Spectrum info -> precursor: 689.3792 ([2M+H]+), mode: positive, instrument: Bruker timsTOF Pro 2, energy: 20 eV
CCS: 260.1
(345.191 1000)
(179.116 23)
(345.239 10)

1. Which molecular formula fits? C18H24N4O3
2. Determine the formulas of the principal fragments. 345.191 C18H25N4O3+
3. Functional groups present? amide, pyrazole
4. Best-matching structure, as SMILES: CCn1cc(C2OCCCC2NC(=O)c2noc3c2CCCC3)cn1
